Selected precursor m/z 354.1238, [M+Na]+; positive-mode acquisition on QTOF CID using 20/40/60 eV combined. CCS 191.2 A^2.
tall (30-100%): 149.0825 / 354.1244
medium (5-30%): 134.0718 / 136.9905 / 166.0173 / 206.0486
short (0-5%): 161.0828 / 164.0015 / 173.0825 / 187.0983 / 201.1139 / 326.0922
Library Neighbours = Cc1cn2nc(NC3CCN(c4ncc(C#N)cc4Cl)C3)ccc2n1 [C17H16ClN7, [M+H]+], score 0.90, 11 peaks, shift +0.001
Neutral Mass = 331.1332
Formula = C17H18FN3O3
Fragments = 326.0922 C15H14FN3NaO3+; 161.0828 C10H11NO+; 149.0825 C9H11NO+; 134.0718 C7H8N3+
Rdbe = 10
Smiles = N(CC1CCOC1c1nc(C2CC2)no1)C(=O)c1ccccc1F
